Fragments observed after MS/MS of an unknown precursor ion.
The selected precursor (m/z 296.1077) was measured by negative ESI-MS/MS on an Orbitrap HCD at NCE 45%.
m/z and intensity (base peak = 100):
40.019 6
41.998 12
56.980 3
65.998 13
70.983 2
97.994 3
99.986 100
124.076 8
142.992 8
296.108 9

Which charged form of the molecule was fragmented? [M-H]-. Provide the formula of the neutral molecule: C13H19N3O3S. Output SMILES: c1(=O)[nH]c(C(=O)N2CCCCC2CC(=O)NCC)cs1.
